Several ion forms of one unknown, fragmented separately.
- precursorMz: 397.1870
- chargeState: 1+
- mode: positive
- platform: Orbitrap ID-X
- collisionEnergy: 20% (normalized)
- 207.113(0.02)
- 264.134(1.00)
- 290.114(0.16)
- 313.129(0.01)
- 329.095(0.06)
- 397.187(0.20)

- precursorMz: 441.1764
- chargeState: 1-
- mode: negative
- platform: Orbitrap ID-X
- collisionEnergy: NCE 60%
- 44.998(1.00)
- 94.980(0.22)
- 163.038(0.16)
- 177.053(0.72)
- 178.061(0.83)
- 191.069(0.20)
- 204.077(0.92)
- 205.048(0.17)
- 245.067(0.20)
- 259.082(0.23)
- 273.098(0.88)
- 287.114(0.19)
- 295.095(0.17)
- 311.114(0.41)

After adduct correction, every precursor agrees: 396.1797 from 397.1870 as [M+H]+; 396.1782 from 441.1764 as [M+HCOO]-.
- what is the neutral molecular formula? C21H24N4O4
- What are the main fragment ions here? from the [M+H]+ precursor, 290.114 C14H16N3O4+, 264.134 C13H18N3O3+
- Structure, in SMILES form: C(=O)(NCc1ccccc1)c1cc2c(=O)n(C)c(=O)n(C)c2n1CC1CCCO1
